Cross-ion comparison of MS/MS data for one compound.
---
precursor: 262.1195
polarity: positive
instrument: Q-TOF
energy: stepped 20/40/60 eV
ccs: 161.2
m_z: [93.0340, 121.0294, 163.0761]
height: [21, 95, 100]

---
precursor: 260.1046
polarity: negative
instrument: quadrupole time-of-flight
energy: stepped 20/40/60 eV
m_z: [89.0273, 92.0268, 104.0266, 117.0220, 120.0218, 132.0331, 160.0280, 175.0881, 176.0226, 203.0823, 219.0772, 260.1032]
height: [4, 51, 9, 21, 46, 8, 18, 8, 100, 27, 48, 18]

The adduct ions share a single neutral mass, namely 261.1122 from 262.1195 as [M+H]+; 261.1119 from 260.1046 as [M-H]-.
FORMULA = C13H15N3O3
FRAGMENTS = from the [M-H]- precursor, 117.0220 C7H3NO-, 89.0273 C6H3N-
SMILES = CCCOc1ccc(C(=O)Nc2nonc2C)cc1
